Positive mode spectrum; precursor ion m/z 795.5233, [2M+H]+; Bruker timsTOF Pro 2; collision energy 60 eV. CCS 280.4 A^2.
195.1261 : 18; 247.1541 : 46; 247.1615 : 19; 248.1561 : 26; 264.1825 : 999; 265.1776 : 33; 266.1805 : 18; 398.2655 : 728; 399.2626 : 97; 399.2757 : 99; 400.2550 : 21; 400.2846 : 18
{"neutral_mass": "397.2590", "formula": "C21H31N7O", "fragments": "398.2655 C21H32N7O+, 264.1825 C13H22N5O+, 247.1541 C13H19N4O+", "smiles": "c1(N2CCC(NCc3cc(C4CCC4)[nH]n3)C2)nc(C(=O)N(C)C)nc(C)c1C"}
